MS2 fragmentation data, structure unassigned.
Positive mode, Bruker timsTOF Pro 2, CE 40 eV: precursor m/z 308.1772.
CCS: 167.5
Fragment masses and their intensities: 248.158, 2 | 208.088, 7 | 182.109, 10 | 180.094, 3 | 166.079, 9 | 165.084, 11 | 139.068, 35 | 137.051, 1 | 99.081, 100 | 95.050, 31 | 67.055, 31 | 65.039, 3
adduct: [M+H]+
formula: C16H22FN3O2
smiles: COC1(C(=O)N2CCN(c3ccc(F)cn3)CC2)CCCC1
